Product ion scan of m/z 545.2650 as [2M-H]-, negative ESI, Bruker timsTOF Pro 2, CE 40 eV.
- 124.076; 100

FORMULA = C16H19NO3
FRAGMENTS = 124.076 C7H10NO-
SMILES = O=C(O)Cc1ccc(CNC(=O)C2CC=CCC2)cc1
